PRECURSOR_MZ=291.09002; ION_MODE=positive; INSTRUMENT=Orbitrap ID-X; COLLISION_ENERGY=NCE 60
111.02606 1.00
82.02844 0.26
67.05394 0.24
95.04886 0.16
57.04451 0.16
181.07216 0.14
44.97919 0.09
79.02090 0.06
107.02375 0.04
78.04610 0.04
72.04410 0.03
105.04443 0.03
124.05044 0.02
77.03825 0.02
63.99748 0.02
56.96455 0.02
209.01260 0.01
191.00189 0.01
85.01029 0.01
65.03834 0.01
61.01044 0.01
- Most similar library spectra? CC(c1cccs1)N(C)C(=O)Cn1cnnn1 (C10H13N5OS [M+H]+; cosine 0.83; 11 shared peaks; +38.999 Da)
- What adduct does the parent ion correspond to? [M+H]+
- So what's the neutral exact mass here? 290.0837
- Formula: C13H14N4O2S
- Label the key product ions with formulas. 181.07216 C7H9N4O2+; 111.02606 C6H7S+; 107.02375 C5H3N2O+
- Give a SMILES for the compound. CC(Nc1c(C#N)c(=O)n(C)c(=O)n1C)c1ccsc1
